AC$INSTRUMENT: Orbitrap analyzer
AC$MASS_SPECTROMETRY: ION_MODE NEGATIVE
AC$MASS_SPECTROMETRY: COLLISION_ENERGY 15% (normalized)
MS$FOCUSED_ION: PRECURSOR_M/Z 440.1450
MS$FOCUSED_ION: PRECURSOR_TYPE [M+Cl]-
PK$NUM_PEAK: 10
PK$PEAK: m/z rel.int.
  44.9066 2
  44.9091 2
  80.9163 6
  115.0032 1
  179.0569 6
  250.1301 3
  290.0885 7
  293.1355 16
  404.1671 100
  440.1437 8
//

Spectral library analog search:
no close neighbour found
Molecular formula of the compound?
C17H23N7O5
What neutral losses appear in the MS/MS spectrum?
ClH (hydrogen chloride) to 404.1671
How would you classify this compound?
Carboxylic acids and derivatives / Amino acids, peptides, and analogues
Any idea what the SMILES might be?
CN1C(=O)CC(C(=O)NC(Cc2cnc[nH]2)C(=O)N2CCCC2C(N)=O)NC1=O
Give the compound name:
Taltirelin
